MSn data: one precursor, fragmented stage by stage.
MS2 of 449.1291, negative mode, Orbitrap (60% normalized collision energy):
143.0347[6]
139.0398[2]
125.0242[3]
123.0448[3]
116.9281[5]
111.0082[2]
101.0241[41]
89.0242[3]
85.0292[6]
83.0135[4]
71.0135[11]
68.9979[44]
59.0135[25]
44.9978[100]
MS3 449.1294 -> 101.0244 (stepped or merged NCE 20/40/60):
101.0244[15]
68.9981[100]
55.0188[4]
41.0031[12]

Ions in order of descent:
C18H25O13- -(C14H20O10)-> C4H5O3-
In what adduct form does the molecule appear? [M+HCOO]-
Top-ranked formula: C17H24O11
State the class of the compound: Prenol lipids / Terpene glycosides
Which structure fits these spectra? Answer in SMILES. COC(=O)C1=COC(OC2OC(CO)C(O)C(O)C2O)C2C(CO)=CCC12O
Library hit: Theviridoside
